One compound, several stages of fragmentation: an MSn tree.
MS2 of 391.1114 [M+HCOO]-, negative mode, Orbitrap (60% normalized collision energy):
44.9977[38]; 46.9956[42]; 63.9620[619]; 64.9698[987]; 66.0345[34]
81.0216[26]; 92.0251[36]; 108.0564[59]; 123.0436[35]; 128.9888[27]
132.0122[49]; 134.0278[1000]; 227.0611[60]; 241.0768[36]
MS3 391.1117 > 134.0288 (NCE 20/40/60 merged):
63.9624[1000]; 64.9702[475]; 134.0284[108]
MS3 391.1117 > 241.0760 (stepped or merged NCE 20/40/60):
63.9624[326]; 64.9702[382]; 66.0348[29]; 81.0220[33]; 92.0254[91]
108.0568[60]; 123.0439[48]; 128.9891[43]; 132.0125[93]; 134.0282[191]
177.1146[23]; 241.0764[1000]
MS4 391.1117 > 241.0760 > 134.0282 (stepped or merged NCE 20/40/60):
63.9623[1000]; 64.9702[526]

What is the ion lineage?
C14H23N4O5S2- -(C10H15N3O3S)-> C4H8NO2S-
C14H23N4O5S2- -(C5H10O3S)-> C9H13N4O2S- -(C5H5N3)-> C4H8NO2S-
Formula	C13H22N4O3S2
Smiles	c1cc(S(=O)(=O)NCC2CC2)nnc1NCC(C)(O)CSC
